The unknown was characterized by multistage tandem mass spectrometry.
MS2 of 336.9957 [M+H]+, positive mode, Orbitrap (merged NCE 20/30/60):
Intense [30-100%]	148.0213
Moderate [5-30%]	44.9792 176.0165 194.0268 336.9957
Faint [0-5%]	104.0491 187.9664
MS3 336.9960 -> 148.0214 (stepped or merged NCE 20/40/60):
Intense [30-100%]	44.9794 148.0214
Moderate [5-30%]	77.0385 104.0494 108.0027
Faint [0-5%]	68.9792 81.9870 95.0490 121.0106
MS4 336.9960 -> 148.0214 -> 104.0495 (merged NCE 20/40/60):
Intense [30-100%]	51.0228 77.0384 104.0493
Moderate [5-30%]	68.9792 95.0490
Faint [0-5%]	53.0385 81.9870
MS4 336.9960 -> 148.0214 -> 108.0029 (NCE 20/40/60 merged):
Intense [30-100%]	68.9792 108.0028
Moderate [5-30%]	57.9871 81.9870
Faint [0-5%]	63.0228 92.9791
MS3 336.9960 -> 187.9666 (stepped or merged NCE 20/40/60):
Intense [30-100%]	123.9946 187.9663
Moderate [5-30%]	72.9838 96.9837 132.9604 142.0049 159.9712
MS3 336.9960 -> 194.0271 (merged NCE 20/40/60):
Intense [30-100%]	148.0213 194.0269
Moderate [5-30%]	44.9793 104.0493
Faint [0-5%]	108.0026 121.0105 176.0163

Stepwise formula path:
C15H11Cl2N2OS+ -(C7H5Cl2NO)-> C8H6NS+ -(CS)-> C7H6N+
C15H11Cl2N2OS+ -(C7H5Cl2NO)-> C8H6NS+ -(C2H2N)-> C6H4S+
C15H11Cl2N2OS+ -(C8H7NS)-> C7H4Cl2NO+
- What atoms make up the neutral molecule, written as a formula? C15H10Cl2N2OS
- Structure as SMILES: O=C(Cc1nc2ccccc2s1)Nc1c(Cl)cccc1Cl
